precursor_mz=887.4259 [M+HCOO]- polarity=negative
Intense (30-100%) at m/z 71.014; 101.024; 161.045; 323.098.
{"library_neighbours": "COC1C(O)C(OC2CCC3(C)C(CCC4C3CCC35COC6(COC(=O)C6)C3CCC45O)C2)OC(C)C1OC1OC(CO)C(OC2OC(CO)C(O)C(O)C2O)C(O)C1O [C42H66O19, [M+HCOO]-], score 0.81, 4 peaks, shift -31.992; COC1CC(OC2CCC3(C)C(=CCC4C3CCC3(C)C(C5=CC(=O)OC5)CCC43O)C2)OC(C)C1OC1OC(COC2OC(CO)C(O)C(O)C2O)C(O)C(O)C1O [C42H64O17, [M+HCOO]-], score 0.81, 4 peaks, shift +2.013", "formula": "C42H66O17", "fragments": "323.098 C12H19O10-, 161.045 C6H9O5-, 101.024 C4H5O3-, 71.014 C3H3O2-", "class": "Lipids and lipid-like molecules > Steroids and steroid derivatives > Steroid lactones", "groups": "lactone; alcohol; methoxy; glycoside; steroid-type tetracycle", "name": "Echujin", "smiles": "COC1CC(OC2CCC3(C)C(CCC4C3CCC3(C)C(C5=CC(=O)OC5)CCC43O)C2)OC(C)C1OC1OC(COC2OC(CO)C(O)C(O)C2O)C(O)C(O)C1O", "main_family": "Apocynaceae", "instrument": "Orbitrap ID-X", "collision_energy": "NCE 20%"}
